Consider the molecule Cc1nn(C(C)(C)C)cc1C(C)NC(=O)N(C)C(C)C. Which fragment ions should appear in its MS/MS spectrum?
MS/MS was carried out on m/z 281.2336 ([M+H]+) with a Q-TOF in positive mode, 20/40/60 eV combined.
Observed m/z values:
strong (>30%): 109.0768 143.1186 152.0825 225.1714
medium (5-30%): 70.0290 83.0606 100.0763 117.1030
